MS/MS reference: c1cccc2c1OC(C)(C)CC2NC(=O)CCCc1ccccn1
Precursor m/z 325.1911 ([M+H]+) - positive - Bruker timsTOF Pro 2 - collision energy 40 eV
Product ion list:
BIG PEAKS (above 30% of base peak): 161.0966 | MID-SIZE PEAKS (5-30%): 91.0547 / 107.0495 / 119.0496 / 120.0814 / 133.0653 / 133.1017 / 146.0731 / 148.0765 | SMALL PEAKS (below 5%): 105.0704 / 132.0574 / 143.0859
